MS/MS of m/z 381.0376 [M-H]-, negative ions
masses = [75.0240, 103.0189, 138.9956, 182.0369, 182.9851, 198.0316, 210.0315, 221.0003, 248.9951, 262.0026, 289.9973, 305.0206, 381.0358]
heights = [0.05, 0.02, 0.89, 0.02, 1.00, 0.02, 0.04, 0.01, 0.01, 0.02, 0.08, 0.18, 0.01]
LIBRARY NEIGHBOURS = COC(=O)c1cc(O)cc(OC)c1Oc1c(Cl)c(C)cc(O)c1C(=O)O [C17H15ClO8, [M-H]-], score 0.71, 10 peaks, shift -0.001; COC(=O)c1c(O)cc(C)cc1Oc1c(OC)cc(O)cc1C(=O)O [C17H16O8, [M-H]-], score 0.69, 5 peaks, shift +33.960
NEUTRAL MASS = 382.0455
FORMULA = C17H15ClO8
FRAGMENTS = 305.0206 C15H10ClO5-; 182.9851 C8H4ClO3-; 138.9956 C7H4ClO-
CLASS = Diphenylethers
NP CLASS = Polyketides / Diphenyl ethers (DPEs) / Fungal DPEs
GROUPS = carboxylic acid; ester; phenol; methoxy; benzene ring; aryl chloride
NAME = Isodihydromaldoxin
SMILES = COC(=O)c1cc(O)cc(OC)c1Oc1cc(C)c(Cl)c(O)c1C(=O)O
REPORTED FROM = Aspergillus flavipes
INSTRUMENT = Orbitrap ID-X, MSn scans merged into one pseudo-MS2
COLLISION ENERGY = merged NCE 15/20/40/60
